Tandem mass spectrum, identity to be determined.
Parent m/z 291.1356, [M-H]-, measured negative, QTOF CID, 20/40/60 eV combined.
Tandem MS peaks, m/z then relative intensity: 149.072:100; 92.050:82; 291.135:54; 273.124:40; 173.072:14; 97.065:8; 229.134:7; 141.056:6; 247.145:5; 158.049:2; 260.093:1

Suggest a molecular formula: C15H20N2O4. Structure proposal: CNC(=O)c1ccccc1NC(=O)CC(C)(C)CC(=O)O.
